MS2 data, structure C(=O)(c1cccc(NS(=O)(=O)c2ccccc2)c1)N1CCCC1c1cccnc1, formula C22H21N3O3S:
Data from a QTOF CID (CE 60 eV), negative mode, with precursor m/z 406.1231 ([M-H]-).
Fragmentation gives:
TALL (>30%): [231.036	141.001	145.040]
MEDIUM (5-30%): [145.077	173.073	92.051	93.035	168.082	167.073	166.066	118.066	77.040	238.099	264.112	287.049]
